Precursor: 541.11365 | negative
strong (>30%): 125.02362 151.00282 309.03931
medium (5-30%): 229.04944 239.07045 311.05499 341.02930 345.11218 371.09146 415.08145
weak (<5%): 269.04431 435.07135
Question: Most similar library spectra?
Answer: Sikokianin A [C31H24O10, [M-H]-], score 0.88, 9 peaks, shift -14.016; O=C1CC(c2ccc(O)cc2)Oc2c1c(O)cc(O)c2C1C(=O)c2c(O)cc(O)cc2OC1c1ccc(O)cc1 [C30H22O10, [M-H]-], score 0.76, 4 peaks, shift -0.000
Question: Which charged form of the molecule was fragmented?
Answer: [M-H]-
Question: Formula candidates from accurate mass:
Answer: C30H22O10 (-0.7 ppm), C19H23F5N6O3S2 (+3.0 ppm), C23H34Cl2FO5PS (-3.0 ppm), C26H24ClFN4O4S (+3.4 ppm), C32H22N4OS2 (-4.8 ppm); 356 CHNOPSFCl formulas within 5 ppm
Question: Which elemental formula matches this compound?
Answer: C30H22O10
Question: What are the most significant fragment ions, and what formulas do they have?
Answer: 309.03931 C17H9O6-, 151.00282 C7H3O4-, 125.02362 C6H5O3-
Question: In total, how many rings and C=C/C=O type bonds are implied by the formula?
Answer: 20
Question: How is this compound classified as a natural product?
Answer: Shikimates and Phenylpropanoids / Flavonoids / Flavanones
Question: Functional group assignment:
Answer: ketone; phenol; benzene ring
Question: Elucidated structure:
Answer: O=C1c2c(O)cc(O)cc2OC(c2ccc(O)cc2)C1C1C(=O)c2c(O)cc(O)cc2OC1c1ccc(O)cc1
Question: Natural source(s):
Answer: Stellera chamaejasme, Wikstroemia sikokiana, among others
Question: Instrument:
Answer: Orbitrap ID-X
Question: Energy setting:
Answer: NCE 30%
